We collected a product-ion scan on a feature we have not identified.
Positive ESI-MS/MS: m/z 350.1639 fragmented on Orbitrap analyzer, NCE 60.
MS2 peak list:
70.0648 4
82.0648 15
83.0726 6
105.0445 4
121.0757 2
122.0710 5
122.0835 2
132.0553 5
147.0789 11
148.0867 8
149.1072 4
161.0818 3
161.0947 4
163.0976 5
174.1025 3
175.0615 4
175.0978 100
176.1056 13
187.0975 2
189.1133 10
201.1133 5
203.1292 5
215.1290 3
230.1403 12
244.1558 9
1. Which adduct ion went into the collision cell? [M+H]+
2. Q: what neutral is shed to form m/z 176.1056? C7H12NO2S
3. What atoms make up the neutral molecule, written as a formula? C16H23N5O2S
4. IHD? 8
5. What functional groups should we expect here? aniline nitrogen; sulfonamide; pyrrolidine; pyrazole; pyrimidine
6. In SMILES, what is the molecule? Cc1cc(N2CCC(N(C)S(=O)(=O)C3CC3)C2)n2nc(C)cc2n1
7. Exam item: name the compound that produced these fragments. N-(1-{2,5-dimethylpyrazolo[1,5-a]pyrimidin-7-yl}pyrrolidin-3-yl)-N-methylcyclopropanesulfonamide
